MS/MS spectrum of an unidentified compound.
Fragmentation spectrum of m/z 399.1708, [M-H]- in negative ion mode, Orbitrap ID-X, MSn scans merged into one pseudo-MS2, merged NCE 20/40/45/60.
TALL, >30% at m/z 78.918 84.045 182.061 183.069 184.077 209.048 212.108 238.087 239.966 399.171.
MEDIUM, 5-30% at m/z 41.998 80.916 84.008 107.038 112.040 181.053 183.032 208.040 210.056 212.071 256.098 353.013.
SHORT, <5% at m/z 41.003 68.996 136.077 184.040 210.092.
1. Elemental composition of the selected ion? C25H23N2O3-
2. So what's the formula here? C25H24N2O3
3. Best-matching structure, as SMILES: C(C)N1C(=O)c2ccccc2Oc2ccc(C(=O)NCC(C)c3ccccc3)cc21
4. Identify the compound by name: 10-ETHYL-11-OXO-N-(2-PHENYLPROPYL)-10,11-DIHYDRODIBENZO[B,F][1,4]OXAZEPINE-8-CARBOXAMIDE
